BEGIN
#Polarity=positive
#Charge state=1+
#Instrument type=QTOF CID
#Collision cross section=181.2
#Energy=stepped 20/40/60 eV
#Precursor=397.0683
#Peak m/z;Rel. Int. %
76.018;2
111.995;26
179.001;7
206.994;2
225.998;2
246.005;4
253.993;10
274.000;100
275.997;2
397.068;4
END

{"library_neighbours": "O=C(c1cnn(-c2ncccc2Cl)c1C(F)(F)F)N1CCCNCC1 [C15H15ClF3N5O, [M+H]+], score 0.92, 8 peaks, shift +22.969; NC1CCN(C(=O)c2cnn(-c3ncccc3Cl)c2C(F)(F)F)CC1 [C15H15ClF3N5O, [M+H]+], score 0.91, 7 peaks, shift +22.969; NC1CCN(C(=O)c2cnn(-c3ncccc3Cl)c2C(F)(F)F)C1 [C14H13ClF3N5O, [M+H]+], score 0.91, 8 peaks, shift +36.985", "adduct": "[M+H]+", "neutral_mass": "396.0601", "candidate_formulas": "C10H21ClN2O10S (+1.2 ppm), C17H12ClF3N4O2 (+2.4 ppm), C15H14FN4O6P (-6.3 ppm), C17H9F5N4O2 (-8.9 ppm), C9H22Cl2N6O3S2 (+9.7 ppm); 228 CHNOPSFCl formulas within 10 ppm", "formula": "C17H12ClF3N4O2", "groups": "amide; methoxy; benzene ring; pyridine; pyrazole; trifluoromethyl; aryl chloride", "smiles": "c1ccc(NC(=O)c2cnn(-c3ncccc3Cl)c2C(F)(F)F)c(OC)c1"}
